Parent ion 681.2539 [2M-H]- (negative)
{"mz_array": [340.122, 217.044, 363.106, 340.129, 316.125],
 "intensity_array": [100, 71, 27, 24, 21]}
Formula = C17H19N5OS
Fragments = 217.044 C11H9N2OS-
Smiles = Cc1c(-c2ccccc2)[nH]c(SCc2n[nH]c(C(C)C)n2)nc1=O
Instrument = Bruker timsTOF Pro 2
Collision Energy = stepped 20/40/60 eV
Ccs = 264.7
